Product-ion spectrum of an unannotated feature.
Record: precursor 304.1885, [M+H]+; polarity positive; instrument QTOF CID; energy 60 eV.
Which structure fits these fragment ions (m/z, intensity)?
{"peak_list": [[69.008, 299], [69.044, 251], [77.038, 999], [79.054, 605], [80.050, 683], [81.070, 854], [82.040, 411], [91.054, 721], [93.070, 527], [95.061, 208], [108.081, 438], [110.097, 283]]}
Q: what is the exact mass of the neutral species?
303.1808
Which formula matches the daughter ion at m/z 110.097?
C7H12N+
Loss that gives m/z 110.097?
C7H10N6O
Formula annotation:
C14H21N7O
Unsaturation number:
8
SMILES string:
CC(C)c1noc(C23CCCC2CN(c2nnnn2C)C3)n1
